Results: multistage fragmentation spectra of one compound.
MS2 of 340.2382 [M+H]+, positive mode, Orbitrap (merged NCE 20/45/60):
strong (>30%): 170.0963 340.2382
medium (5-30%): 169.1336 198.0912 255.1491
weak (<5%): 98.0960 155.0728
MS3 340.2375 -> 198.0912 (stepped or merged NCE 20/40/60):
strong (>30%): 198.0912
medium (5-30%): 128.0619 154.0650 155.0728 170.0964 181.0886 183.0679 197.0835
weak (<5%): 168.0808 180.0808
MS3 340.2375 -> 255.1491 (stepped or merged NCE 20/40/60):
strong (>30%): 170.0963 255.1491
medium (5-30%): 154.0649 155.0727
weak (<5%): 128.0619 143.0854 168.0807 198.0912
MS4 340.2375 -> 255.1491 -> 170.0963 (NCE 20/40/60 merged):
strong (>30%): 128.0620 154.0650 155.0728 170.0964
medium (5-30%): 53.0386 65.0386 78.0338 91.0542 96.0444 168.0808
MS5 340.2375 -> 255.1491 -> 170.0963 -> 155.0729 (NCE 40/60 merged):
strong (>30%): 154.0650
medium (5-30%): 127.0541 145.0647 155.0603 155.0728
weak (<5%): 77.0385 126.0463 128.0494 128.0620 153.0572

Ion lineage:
C21H30N3O+ -(C8H18N2)-> C13H12NO+
C21H30N3O+ -(C5H11N)-> C16H19N2O+ -(C4H7NO)-> C12H12N+ -(CH3)-> C11H9N+
formula: C21H29N3O
smiles: Cc1ccc(-n2cccc2CC(=O)NCCCN2CCCCC2)cc1
name: 2-[1-(4-METHYLPHENYL)-1H-PYRROL-2-YL]-N-[3-(PIPERIDIN-1-YL)PROPYL]ACETAMIDE
